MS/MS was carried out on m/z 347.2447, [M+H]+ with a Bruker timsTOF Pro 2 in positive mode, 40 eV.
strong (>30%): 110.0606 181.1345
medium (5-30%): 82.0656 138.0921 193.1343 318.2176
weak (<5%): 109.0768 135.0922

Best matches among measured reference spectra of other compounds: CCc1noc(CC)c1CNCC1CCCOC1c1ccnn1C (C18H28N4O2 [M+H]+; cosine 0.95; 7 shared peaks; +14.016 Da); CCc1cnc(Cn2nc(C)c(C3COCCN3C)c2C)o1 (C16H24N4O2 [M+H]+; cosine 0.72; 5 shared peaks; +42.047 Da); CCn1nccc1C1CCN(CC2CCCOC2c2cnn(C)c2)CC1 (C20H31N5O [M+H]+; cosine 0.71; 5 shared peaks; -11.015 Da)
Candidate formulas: C19H30N4O2 (+1.6 ppm), C18H35ClN2O2 (-3.7 ppm), C14H31ClN8 (+4.1 ppm), C17H29F3N4 (+8.6 ppm); 17 CHNOPSFCl formulas within 10 ppm
Which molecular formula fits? C19H30N4O2
Note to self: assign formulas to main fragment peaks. 193.1343 C11H17N2O+, 181.1345 C10H17N2O+, 138.0921 C8H12NO+, 110.0606 C6H8NO+, 82.0656 C5H8N+
Top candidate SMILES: n1(CC)nccc1C1OCCCC1CNCc1c(CC)noc1CC
